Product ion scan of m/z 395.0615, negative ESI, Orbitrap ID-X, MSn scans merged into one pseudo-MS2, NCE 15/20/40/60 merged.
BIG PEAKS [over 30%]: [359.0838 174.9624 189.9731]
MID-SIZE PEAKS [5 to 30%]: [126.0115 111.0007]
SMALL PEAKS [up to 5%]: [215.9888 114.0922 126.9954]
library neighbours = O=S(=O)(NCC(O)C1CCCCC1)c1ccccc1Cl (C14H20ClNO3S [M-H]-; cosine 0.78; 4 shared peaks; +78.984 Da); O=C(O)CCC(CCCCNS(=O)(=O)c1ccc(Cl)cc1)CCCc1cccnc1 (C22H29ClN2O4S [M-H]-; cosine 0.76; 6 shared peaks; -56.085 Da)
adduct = [M+Cl]-
neutral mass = 360.0911
formula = C15H21ClN2O4S
neutral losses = ClH (hydrogen chloride) to 359.0838
rdbe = 6
groups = amide; alcohol; sulfonamide; benzene ring; aryl chloride
smiles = CC(NS(=O)(=O)c1ccc(Cl)cc1)C(=O)NCC1(O)CCCC1
